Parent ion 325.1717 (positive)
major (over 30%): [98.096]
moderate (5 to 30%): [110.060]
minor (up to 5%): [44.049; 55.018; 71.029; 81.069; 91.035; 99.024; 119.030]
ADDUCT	[M+H]+
FORMULA	C17H22F2N2O2
GROUPS	amide, pyridine, piperidine
SMILES	Cc1cnccc1OCC1CCN(C(=O)C2CC(F)(F)C2)CC1
INSTRUMENT	Orbitrap ID-X
COLLISION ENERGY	NCE 60
